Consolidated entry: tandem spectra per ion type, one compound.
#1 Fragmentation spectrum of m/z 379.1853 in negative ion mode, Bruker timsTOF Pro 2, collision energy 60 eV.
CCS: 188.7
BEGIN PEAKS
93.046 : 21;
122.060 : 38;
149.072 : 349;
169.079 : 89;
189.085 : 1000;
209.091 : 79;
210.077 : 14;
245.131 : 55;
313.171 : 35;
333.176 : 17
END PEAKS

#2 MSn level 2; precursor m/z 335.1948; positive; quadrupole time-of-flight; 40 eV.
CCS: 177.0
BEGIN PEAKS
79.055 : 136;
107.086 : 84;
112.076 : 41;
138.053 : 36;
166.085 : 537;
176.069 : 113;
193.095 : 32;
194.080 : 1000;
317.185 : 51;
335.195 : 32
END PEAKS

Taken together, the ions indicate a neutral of 334.1871 from 379.1853 as [M+HCOO]-; 334.1875 from 335.1948 as [M+H]+.
- Formula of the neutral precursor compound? C16H25F3N2O2
- Which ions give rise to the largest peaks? from the [M+HCOO]- precursor, 313.171 C16H23F2N2O2-; 209.091 C8H12F3N2O-; 189.085 C8H11F2N2O-; 169.079 C8H10FN2O-; 122.060 C7H8NO-
- SMILES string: FC(F)(F)CN1CCC(C(=O)NC2C3CCC(C3)C2CO)CC1
